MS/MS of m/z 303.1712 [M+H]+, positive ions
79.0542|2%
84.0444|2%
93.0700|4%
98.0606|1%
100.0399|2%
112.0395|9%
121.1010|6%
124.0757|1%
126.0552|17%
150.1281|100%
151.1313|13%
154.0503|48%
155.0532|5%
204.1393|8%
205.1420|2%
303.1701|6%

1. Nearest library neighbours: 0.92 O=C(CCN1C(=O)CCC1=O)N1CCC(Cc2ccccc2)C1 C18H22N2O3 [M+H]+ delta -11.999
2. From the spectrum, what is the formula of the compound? C17H22N2O3
3. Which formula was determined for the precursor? C17H23N2O3+
4. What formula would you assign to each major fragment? 154.0503 C7H8NO3+, 150.1281 C10H16N+, 126.0552 C6H8NO2+
5. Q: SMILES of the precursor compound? O=C(CCN1C(=O)CCC1=O)N1CC2C3C=CC(CC3)C2C1
6. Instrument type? Bruker timsTOF Pro 2
7. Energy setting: 40 eV
8. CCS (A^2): 172.7
